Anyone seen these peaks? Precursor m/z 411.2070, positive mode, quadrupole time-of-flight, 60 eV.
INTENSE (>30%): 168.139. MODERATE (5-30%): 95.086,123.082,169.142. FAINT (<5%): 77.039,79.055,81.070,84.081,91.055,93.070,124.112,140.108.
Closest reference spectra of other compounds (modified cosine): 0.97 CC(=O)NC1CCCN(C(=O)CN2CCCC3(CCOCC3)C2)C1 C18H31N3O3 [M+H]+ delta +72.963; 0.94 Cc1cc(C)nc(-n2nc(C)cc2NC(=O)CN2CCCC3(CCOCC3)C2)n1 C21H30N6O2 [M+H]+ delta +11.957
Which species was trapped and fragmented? [M+H]+
Candidate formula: C19H30N4O4S
Determine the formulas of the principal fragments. 168.139 C10H18NO+, 124.112 C8H14N+, 123.082 C8H11O+, 95.086 C7H11+, 93.070 C7H9+
Are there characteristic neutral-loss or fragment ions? 84.081 = tetrahydropyridinium (piperidine type)
Can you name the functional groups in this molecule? amide; sulfone; tertiary amine; piperidine; pyrazole
Enter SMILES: Cc1cc(NC(=O)CN2CCCC3(CCOCC3)C2)n(C2CCS(=O)(=O)C2)n1
